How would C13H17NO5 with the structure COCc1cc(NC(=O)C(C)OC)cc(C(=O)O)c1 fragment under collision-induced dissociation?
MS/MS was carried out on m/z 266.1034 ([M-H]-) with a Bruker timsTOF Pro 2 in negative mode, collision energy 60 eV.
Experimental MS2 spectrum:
strong (>30%): 70.030 102.055 106.067 136.076
medium (5-30%): 88.019 93.034 102.033 103.041 103.044 105.058 114.034 116.049 120.045 128.049 142.030 142.043 143.040 144.045 158.060
